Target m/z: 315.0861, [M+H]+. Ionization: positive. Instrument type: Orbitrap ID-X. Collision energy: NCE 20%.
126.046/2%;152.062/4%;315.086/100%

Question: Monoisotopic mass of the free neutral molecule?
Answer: 314.0791
Question: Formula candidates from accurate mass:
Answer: C13H10F4N4O (-0.8 ppm), C10H14N6O4S (-2.9 ppm), C10H20ClN2O5P (-3.2 ppm), C9H17F2N4O2PS (+3.3 ppm); 37 CHNOPSFCl formulas within 5 ppm
Question: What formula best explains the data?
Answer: C13H10F4N4O
Question: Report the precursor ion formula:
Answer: C13H11F4N4O+
Question: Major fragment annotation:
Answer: 152.062 C7H7FN3+
Question: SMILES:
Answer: Fc1cncnc1N1CC(Oc2ccnc(C(F)(F)F)c2)C1
